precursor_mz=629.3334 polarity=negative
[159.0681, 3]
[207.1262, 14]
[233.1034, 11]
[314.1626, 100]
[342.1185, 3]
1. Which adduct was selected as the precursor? [2M-H]-
2. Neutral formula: C16H21N5O2
3. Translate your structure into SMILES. Cc1c[nH]cc1C(=O)NCC1CCC(c2nc(C3CC3)n[nH]2)O1
4. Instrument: Bruker timsTOF Pro 2
5. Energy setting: 20/40/60 eV combined
6. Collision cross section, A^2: 244.5
